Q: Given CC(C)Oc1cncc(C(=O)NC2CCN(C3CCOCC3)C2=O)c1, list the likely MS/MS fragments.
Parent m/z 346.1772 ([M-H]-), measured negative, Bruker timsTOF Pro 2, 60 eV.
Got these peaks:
m/z (Th) = 91.028,93.022,93.032,94.030,120.043,160.029,161.033,175.050,302.152
rel_int = 4.1,100.0,15.4,3.4,2.2,3.7,3.7,10.4,4.3
ion = C5H3N2-,C5H3NO-,-,C5H4NO-,-,C8H4N2O2-,C8H5N2O2-,C9H7N2O2-,-
